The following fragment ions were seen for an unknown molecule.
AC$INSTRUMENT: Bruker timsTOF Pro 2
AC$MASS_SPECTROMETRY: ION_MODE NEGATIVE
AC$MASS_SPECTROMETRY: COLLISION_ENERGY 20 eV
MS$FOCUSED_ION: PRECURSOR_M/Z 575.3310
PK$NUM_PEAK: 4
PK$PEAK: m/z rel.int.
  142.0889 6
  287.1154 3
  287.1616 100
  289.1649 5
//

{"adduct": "[2M-H]-", "precursor_ion": "C26H47N4O10-", "formula": "C13H24N2O5", "rdbe": "3", "smiles": "COCC(COC)NC(=O)N1CC(C)CC(C(=O)O)C1"}
